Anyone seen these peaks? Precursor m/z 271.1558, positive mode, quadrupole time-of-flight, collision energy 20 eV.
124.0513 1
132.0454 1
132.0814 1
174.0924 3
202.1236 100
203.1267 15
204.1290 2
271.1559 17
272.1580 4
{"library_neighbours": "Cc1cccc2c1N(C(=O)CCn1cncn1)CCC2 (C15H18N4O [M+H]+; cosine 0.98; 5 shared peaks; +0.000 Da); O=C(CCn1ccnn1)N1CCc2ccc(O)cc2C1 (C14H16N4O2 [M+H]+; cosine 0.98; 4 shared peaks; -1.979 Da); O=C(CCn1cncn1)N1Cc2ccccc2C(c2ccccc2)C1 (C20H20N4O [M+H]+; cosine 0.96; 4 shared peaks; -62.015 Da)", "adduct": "[M+H]+", "formula": "C15H18N4O", "smiles": "CC1Cc2ccccc2N(C(=O)CCn2cncn2)C1"}
